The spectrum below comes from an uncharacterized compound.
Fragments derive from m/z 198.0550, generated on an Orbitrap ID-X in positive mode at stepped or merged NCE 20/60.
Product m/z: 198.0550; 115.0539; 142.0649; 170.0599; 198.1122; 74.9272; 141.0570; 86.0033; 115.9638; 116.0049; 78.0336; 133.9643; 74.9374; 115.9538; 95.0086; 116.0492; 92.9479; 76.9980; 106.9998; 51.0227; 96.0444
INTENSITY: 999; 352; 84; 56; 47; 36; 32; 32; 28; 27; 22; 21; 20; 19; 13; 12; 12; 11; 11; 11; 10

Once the [M+H-H2O]+ adduct is accounted for, M = 198.0550 + 17.0033 = 215.0583 Da.
Of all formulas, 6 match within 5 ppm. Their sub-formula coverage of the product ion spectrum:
C12H9NO3 +0.2 ppm, 73%
C5H15ClN3O2P -3.5 ppm, 52%
C7H12F3NOS -4.1 ppm, 1%
C7H10ClN5O +4.2 ppm, 4%
Since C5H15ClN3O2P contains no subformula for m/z 142.0649, and C12H9NO3 yields C10H8N+, the latter is preferred.
Most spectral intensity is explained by C12H9NO3; it sits at +0.2 ppm with RDBE 9.
Fragment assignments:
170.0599 C11H8NO+, loss of carbon monoxide (CO)
142.0649 C10H8N+, loss of C2O2
141.0570 C10H7N+, loss of C2HO2
Record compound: 3-phenoxypyridine-2-carboxylic acid [C12H9NO3] c1ccnc(C(=O)O)c1Oc1ccccc1
